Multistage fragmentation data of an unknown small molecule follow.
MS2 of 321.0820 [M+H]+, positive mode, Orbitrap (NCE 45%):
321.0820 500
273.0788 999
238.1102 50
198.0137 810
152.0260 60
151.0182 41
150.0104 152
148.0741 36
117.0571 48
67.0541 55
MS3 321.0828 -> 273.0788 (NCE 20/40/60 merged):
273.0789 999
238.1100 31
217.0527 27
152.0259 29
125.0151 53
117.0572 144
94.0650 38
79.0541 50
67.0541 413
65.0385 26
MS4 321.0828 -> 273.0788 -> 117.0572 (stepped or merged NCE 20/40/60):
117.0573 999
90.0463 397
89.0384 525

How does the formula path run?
C16H18ClN2OS+ -(CH4S)-> C15H14ClN2O+
1. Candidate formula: C16H17ClN2OS
2. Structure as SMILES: c1ccc(-n2c(SC)nc3c(c2=O)CCCC3)c(C)c1Cl
